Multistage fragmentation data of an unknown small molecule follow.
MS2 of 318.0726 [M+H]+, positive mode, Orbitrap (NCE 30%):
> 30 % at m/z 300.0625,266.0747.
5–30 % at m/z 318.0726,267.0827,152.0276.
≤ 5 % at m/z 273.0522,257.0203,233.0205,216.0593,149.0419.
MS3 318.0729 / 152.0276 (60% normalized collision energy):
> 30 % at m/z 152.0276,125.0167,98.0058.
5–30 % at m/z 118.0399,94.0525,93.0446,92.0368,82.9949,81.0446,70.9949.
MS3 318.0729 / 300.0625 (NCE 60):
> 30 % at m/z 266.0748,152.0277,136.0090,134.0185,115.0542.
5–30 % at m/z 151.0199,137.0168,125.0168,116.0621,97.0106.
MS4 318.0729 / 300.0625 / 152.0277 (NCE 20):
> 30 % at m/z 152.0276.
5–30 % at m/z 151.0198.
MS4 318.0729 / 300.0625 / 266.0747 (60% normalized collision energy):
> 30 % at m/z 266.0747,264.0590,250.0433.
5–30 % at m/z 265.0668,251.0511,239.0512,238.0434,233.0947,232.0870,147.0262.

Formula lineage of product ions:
C15H16N3OS2+, minus C9H10OS gives C6H6N3S+
C15H16N3OS2+, minus H2O gives C15H14N3S2+, minus C9H8S gives C6H6N3S+
C15H16N3OS2+, minus H2O gives C15H14N3S2+, minus H2S gives C15H12N3S+
Question: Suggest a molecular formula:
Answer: C15H15N3OS2
Question: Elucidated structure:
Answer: OC(CNc1nc2cnccc2s1)(c1cccs1)C1CC1
